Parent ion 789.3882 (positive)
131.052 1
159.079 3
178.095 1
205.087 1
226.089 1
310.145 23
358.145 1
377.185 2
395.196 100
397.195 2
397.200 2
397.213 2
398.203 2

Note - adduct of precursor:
[2M+H]+
What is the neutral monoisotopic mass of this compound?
394.1893
Based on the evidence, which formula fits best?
C23H26N2O4
Q: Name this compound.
4-[(oxolan-2-yl)methoxy]-N-{3-[(2-oxopyrrolidin-1-yl)methyl]phenyl}benzamide
Output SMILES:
O=C(Nc1cccc(CN2CCCC2=O)c1)c1ccc(OCC2CCCO2)cc1
Instrument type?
Bruker timsTOF Pro 2
Collision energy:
40 eV
CCS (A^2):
276.7
